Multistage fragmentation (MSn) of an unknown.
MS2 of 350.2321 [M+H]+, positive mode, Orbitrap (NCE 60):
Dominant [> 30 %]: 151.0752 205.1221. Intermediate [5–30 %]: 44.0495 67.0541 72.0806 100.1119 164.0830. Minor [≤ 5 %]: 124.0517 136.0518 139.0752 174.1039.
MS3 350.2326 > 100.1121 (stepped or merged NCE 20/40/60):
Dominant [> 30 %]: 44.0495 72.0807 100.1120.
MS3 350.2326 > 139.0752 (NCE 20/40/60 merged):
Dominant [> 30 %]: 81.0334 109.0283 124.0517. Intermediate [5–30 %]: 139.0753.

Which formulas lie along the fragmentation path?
C20H32NO4+ -(C14H18O4)-> C6H14N+
C20H32NO4+ -(C12H21NO2)-> C8H11O2+
Formula	C20H31NO4
Name	2-(diethylamino)ethyl 1-(3,4-dimethoxyphenyl)cyclopentanecarboxylate
Smiles	CCN(CC)CCOC(=O)C1(c2ccc(OC)c(OC)c2)CCCC1
